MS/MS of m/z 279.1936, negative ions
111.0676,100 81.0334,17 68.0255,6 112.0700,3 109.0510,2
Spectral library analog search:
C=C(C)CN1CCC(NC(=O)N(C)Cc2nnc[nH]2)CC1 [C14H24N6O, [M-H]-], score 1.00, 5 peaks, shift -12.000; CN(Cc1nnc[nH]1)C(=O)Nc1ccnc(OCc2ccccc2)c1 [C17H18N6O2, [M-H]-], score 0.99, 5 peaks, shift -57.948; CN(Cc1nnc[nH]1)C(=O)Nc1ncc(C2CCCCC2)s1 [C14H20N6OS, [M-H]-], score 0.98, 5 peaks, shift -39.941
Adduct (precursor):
[M-H]-
Possible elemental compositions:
C13H24N6O (-1.0 ppm), C10H25FN6O2 (-5.1 ppm), C11H29N4O2P (-6.9 ppm), C12H29ClN4O (-7.5 ppm), C13H29FN2OS (+8.6 ppm); 9 CHNOPSFCl formulas within 10 ppm
Which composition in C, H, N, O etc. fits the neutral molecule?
C13H24N6O
Output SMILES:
CCN1CCCCC1CNC(=O)N(C)Cc1nnc[nH]1
Best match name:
1-[(1-ethylpiperidin-2-yl)methyl]-3-methyl-3-[(4H-1,2,4-triazol-3-yl)methyl]urea
Which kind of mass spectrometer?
Bruker timsTOF Pro 2
Energy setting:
40 eV
Collision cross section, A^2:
170.5
